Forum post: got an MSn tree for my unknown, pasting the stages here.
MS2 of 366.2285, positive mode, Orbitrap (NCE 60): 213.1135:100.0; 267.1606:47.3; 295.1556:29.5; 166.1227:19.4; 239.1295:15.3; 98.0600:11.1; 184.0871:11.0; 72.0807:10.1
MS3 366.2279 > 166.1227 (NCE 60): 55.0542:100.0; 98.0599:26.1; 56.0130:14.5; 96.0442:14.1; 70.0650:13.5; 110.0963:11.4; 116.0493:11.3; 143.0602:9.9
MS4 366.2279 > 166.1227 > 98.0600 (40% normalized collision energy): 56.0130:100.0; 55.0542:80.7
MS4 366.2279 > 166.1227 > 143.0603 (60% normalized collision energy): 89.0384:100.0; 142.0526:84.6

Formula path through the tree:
C21H28N5O+ -(C11H12N4)-> C10H16NO+ -(C5H8)-> C5H8NO+
1. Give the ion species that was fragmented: [M+H]+
2. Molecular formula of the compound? C21H27N5O
3. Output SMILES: CCc1cc(N2CCC(C(=O)N3CCCC3)CC2)nc(-c2ccccn2)n1
